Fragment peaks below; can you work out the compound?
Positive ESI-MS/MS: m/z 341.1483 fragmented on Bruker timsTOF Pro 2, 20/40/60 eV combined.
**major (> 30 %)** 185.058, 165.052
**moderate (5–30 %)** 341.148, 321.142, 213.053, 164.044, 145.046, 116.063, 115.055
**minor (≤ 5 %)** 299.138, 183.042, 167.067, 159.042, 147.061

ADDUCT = [M+H]+
PRECURSOR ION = C17H20F3N2O2+
FORMULA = C17H19F3N2O2
GROUPS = amide, benzene ring, piperazine, trifluoromethyl
NAME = 1-(4-{1-[3-(trifluoromethyl)phenyl]cyclopropanecarbonyl}piperazin-1-yl)ethan-1-one
SMILES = CC(=O)N1CCN(C(=O)C2(c3cccc(C(F)(F)F)c3)CC2)CC1
